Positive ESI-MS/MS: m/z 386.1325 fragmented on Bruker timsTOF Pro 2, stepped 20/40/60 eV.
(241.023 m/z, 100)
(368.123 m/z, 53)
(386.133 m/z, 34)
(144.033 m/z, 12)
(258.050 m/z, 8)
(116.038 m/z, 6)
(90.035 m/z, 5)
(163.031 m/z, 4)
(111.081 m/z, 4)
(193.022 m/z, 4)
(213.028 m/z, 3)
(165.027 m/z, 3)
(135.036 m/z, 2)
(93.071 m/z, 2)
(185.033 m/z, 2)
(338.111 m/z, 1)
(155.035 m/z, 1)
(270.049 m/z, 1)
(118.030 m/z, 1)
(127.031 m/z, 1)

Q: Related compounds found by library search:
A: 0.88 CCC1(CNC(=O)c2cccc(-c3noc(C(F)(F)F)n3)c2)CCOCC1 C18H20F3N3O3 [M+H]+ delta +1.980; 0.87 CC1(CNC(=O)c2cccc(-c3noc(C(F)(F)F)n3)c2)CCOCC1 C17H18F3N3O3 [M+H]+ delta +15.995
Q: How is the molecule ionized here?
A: [M+H]+
Q: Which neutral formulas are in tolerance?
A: C17H18F3N3O4 (+0.7 ppm), C12H16FN9O5 (-1.6 ppm), C14H22F3N3O4S (-8.0 ppm), C15H26ClFNO5P (+8.1 ppm); 122 CHNOPSFCl formulas within 10 ppm
Q: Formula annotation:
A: C17H18F3N3O4
Q: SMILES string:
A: O=C(NCC1(CO)CCOCC1)c1cccc(-c2noc(C(F)(F)F)n2)c1
Q: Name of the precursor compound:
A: N-{[4-(hydroxymethyl)oxan-4-yl]methyl}-3-[5-(trifluoromethyl)-1,2,4-oxadiazol-3-yl]benzamide
